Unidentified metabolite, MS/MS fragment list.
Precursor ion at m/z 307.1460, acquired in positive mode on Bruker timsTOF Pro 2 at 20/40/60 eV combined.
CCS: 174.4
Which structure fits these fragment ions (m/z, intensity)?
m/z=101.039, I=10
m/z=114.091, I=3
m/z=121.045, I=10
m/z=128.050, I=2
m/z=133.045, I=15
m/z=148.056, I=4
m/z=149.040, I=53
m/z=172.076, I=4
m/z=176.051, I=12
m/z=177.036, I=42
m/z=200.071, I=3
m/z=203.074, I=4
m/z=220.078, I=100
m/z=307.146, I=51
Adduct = [M+H]+
Formula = C16H19FN2O3
Smiles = O=C(NCCN1CCOCC1)C1=Cc2cc(F)ccc2OC1
Name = 6-fluoro-N-[2-(morpholin-4-yl)ethyl]-2H-chromene-3-carboxamide
